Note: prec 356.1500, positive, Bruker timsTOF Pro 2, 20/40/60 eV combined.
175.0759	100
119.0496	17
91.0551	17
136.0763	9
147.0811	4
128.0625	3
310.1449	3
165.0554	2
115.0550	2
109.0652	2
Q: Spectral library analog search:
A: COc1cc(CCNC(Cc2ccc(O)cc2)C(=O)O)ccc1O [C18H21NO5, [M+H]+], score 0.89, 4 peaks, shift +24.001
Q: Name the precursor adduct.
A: [M+H]+
Q: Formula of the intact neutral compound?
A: C20H21NO5
Q: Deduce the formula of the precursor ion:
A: C20H22NO5+
Q: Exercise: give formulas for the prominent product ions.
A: 175.0759 C11H11O2+, 119.0496 C8H7O+, 91.0551 C7H7+
Q: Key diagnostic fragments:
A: 91.0551 = benzyl/tropylium
Q: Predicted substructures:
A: carboxylic acid; amide; methoxy; benzene ring
Q: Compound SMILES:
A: COc1cccc(C(NC(=O)c2cccc(C3CCOC3)c2)C(=O)O)c1
